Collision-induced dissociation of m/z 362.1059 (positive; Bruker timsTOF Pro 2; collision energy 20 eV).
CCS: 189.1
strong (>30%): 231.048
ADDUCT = [M+H]+
FORMULA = C18H19NO5S
GROUPS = carboxylic acid, amide, methoxy, benzene ring, morpholine, thiophene
SMILES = Cc1sc(C(=O)N2CCOCC2C(=O)O)cc1-c1ccc(OC)cc1
